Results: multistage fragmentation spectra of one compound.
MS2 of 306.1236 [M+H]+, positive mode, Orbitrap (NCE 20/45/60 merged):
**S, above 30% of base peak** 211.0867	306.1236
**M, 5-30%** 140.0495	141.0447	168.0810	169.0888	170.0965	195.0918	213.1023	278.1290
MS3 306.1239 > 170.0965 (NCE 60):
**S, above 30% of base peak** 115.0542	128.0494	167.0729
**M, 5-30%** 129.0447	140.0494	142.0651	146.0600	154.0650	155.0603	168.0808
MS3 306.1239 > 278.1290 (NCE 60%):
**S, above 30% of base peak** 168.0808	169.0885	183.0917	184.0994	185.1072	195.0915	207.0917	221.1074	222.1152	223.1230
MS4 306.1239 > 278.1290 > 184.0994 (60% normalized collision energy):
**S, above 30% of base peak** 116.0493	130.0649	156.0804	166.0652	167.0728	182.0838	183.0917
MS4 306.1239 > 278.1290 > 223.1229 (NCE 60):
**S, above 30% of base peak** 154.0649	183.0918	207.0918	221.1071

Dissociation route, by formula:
C18H16N3O2+ -(C6H4N2O2)-> C12H12N+
C18H16N3O2+ -(CO)-> C17H16N3O+ -(C5H4NO)-> C12H12N2+
C18H16N3O2+ -(CO)-> C17H16N3O+ -(C2HNO)-> C15H15N2+
1. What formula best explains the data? C18H15N3O2
2. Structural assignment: O=C(NN=Cc1ccoc1)c1cc(C2CC2)nc2ccccc12
